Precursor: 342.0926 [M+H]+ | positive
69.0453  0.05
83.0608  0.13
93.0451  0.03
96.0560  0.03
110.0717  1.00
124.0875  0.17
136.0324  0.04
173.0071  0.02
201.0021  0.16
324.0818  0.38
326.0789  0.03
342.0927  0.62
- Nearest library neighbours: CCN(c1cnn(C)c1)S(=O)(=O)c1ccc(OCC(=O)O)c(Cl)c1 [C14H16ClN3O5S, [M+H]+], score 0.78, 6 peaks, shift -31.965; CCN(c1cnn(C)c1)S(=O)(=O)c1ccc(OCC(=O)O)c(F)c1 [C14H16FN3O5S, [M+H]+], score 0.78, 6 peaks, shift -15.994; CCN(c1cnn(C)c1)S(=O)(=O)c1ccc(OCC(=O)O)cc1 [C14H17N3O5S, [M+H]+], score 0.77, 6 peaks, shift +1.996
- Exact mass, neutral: 341.0846
- Candidate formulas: C15H20NO4PS (+0.8 ppm), C14H16FN3O4S (+2.3 ppm), C10H16FN3O9 (-5.1 ppm), C11H14F3N3O6 (+5.4 ppm); 86 CHNOPSFCl formulas within 10 ppm
- Candidate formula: C14H16FN3O4S
- NEUTRAL_LOSSES: H2O (water) to 324.0818
- Structure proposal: CCN(c1cnn(C)c1)S(=O)(=O)c1cc(F)c(C)c(C(=O)O)c1
- Instrument: Bruker timsTOF Pro 2
- CE: stepped 20/40/60 eV
- CCS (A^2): 175.6
